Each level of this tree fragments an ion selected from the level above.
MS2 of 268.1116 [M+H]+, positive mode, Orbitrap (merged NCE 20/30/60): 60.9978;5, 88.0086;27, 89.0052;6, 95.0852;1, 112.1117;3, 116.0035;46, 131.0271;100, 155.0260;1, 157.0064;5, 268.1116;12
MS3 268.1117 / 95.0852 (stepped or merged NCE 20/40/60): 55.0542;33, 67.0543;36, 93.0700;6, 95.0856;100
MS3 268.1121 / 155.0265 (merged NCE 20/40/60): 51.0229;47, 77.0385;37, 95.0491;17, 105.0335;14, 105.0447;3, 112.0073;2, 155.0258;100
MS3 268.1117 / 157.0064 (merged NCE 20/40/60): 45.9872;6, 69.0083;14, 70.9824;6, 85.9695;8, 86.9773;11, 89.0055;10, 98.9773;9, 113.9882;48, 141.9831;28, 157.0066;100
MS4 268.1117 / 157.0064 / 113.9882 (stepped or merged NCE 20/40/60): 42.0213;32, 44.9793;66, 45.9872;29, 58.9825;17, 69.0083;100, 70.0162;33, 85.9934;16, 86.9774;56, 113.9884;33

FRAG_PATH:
C12H18N3O2S+, minus C5H7N3O2S gives C7H11+
C12H18N3O2S+, minus C7H13N gives C5H5N2O2S+, minus C2H3O gives C3H2N2OS+
Molecular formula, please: C12H17N3O2S
Inferred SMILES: COc1cnc(NC(=O)NCC2CC=CCC2)s1
Title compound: 1-[(cyclohex-3-en-1-yl)methyl]-3-(5-methoxy-1,3-thiazol-2-yl)urea
